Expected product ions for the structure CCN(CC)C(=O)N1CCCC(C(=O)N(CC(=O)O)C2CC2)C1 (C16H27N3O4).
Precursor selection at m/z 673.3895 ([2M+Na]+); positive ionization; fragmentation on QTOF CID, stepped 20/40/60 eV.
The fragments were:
348.190; 999
251.137; 270
211.144; 54
134.059; 35
